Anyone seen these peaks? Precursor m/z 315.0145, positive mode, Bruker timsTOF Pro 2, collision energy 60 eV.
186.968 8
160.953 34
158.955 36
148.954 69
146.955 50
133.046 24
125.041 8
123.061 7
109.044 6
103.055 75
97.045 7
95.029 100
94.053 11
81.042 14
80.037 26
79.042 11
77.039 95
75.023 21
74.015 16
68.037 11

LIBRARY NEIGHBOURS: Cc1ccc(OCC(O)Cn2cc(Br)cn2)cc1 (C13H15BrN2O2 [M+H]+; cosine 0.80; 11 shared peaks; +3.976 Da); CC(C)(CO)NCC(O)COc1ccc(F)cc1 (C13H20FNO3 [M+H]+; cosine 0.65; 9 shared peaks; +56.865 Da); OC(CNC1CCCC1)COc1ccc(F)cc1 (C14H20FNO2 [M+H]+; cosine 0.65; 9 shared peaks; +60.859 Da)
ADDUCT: [M+H]+
FORMULA: C12H12BrFN2O2
FRAGMENTS: 158.955 C4H4BrN2+, 146.955 C3H4BrN2+, 133.046 C9H6F+, 95.029 C6H4F+, 80.037 C4H4N2+, 77.039 C6H5+, 75.023 C6H3+, 74.015 C6H2+
DIAGNOSTIC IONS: 77.039 = phenyl
GROUPS: alcohol; benzene ring; pyrazole; aryl fluoride; aryl bromide
SMILES: OC(COc1ccc(F)cc1)Cn1cc(Br)cn1
